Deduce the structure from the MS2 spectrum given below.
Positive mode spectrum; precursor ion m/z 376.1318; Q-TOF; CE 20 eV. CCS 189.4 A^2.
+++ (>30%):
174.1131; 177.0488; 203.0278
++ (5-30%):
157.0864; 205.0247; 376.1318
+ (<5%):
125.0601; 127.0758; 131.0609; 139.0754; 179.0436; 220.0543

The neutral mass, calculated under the [M+H]+ assumption, is 376.1318 - 1.0073 = 375.1245 Da.
Considering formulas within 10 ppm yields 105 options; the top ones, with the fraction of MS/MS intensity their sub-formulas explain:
C14H25F3NO3PS +0.1 ppm, 100%
C16H23FNO6P -0.5 ppm, 100%
C18H21N3O4S -2.0 ppm, 100%
C11H18FN9O3S +2.1 ppm, 100%
C13H24F2NO7P -3.5 ppm, 100%
Coverage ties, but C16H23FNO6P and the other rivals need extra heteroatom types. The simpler C18H21N3O4S is right (-2.0 ppm; RDBE 10).
Fragment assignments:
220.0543 C10H10N3OS+, loss of C8H12O3
203.0278 C10H7N2OS+, loss of C8H15NO3
177.0488 C9H9N2S+, loss of C9H13NO4
174.1131 C8H16NO3+, loss of C10H6N2OS
157.0864 C8H13O3+, loss of C10H9N3OS
Q: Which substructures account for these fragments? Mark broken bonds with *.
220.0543 *NC(=O)Nc1ncc(-c2ccccc2)s1
203.0278 *C(=O)Nc1ncc(-c2ccccc2)s1
177.0488 *Nc1ncc(-c2ccccc2)s1
174.1131 *NC1(CC(=O)OC)CCOCC1
Record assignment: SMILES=COC(=O)CC1(NC(=O)Nc2ncc(-c3ccccc3)s2)CCOCC1; formula=C18H21N3O4S
